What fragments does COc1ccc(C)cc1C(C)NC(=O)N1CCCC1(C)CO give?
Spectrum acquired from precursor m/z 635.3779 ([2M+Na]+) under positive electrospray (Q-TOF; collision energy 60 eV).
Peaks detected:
	329.1831 [100]
	138.0897 [76]
	162.1259 [16]
	171.0796 [10]
	171.0771 [10]
